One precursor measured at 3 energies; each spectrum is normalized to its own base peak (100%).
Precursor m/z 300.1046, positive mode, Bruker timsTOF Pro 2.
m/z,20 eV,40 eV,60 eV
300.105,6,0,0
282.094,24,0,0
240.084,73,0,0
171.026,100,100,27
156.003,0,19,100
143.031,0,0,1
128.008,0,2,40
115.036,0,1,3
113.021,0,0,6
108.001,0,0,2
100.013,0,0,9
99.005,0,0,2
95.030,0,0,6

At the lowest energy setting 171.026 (C8H5F2O2+) is the base peak; at the highest, 156.003 (C7H2F2O2+) is.
Precursor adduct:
[M+H]+
Which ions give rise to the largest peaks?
282.094 C14H14F2NO3+; 240.084 C12H12F2NO2+; 171.026 C8H5F2O2+; 156.003 C7H2F2O2+; 128.008 C6H2F2O+
Q: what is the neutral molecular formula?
C14H15F2NO4
Proposed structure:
COc1c(F)ccc(F)c1C(=O)N1CCCC1CC(=O)O
